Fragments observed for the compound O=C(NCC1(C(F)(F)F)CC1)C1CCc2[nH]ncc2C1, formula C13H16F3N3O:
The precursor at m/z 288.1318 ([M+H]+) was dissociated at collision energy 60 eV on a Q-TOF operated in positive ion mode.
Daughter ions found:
Abundant (over 30%): 121.076 [C7H9N2+] 103.036 [C5H5F2+] 94.066 [C6H8N+] 83.029 [C5H4F+] 81.045 [C4H5N2+] 77.039 77.020 [C3H3F2+]
Less abundant (5 to 30%): 119.060 [C7H7N2+] 106.053 104.050 [C7H6N+] 100.056 [C5H7FN+] 93.058 [C6H7N+] 81.057 [C5H7N+] 80.050 [C5H6N+] 75.004 [C3HF2+] 67.054 [C5H7+]
Low abundance (up to 5%): 148.087 [C8H10N3+] 95.061 93.045 [C5H5N2+] 78.034 [C5H4N+]
